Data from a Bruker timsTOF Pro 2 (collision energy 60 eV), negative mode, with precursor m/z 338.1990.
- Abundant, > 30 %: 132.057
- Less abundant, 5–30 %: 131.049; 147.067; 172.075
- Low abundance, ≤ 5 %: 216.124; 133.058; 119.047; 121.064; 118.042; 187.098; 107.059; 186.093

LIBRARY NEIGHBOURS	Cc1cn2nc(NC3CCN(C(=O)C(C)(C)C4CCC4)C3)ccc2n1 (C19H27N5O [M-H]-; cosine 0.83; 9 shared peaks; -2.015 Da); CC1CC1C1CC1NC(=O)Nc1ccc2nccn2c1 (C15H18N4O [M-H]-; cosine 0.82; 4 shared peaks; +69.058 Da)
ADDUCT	[M-H]-
FORMULA	C19H25N5O
RDBE	10
SMILES	Cc1cn2nc(NC3CCN(C(=O)C4CC45CCCC5)C3)ccc2n1
NAME	N-{2-methylimidazo[1,2-b]pyridazin-6-yl}-1-{spiro[2.4]heptane-1-carbonyl}pyrrolidin-3-amine
